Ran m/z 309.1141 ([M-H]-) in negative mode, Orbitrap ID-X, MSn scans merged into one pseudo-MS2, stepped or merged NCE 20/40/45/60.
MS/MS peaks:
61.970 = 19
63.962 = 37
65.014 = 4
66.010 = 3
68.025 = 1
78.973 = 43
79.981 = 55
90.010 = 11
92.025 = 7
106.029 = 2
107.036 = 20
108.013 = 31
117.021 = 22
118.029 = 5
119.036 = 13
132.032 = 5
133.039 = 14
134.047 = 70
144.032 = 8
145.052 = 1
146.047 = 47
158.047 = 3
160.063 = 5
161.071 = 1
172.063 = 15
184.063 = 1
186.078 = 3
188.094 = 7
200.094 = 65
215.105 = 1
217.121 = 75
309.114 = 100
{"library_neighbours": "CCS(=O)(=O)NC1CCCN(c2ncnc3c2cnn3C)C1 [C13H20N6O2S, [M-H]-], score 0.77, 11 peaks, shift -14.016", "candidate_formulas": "C12H18N6O2S (+0.6 ppm), C12H15F5N4 (-1.0 ppm), C9H16F2N6O4 (+4.1 ppm), C13H20F2O6 (-4.6 ppm), C9H16F6N4O (-4.7 ppm); 21 CHNOPSFCl formulas within 5 ppm", "formula": "C12H18N6O2S", "diagnostic_ions": "134.047 = deprotonated adenine", "rdbe": "7", "smiles": "C1CN(c2ncnc3nc[nH]c23)CCC1NS(=O)(=O)CC"}
